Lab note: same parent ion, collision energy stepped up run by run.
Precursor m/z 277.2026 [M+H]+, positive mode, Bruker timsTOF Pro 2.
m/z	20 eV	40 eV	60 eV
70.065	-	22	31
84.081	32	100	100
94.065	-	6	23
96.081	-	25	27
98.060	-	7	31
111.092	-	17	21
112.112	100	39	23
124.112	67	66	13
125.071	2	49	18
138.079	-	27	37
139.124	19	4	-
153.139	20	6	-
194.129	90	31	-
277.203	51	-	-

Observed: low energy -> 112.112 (C7H14N+) base peak; high energy -> 84.081 (C5H10N+) base peak.
Determine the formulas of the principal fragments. 194.129 C10H16N3O+; 153.139 C9H17N2+; 139.124 C8H15N2+; 138.079 C7H10N2O+; 125.071 C6H9N2O+; 124.112 C8H14N+; 112.112 C7H14N+; 111.092 C6H11N2+
Formula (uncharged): C15H24N4O
Annotated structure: CCc1cc(O)nc(CN(CC2CCCN2)C2CC2)n1
